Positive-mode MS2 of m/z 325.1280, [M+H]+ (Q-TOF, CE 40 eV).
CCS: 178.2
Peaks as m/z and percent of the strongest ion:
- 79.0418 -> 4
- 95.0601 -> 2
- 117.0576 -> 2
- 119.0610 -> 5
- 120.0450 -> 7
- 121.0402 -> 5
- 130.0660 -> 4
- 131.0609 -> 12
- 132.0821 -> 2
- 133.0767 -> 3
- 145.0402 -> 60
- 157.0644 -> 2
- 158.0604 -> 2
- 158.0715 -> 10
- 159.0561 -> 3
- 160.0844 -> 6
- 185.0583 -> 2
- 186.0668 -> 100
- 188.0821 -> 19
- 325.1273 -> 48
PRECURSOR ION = C15H16F3N4O+
FORMULA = C15H15F3N4O
RDBE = 9
GROUPS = amide, pyridine, pyrrolidine, pyrazole, trifluoromethyl
SMILES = Cc1c(C(=O)N2CCC(C(F)(F)F)C2)cnn1-c1ccncc1
